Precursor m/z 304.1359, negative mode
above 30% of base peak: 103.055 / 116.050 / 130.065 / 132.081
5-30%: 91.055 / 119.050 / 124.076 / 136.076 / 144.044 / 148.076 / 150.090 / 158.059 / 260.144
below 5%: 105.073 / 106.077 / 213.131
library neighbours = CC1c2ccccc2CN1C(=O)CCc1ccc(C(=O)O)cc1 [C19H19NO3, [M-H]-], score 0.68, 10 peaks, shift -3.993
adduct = [M-H]-
formula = C17H20FNO3
precursor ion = C17H19FNO3-
fragments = 132.081 C9H10N-; 130.065 C9H8N-; 124.076 C7H10NO-; 116.050 C8H6N-; 103.055 C8H7-
groups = carboxylic acid; amide; benzene ring
smiles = O=C(O)c1ccc2c(c1)CN(C(=O)C1CCCC(F)C1)CC2
instrument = Bruker timsTOF Pro 2
collision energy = 60 eV
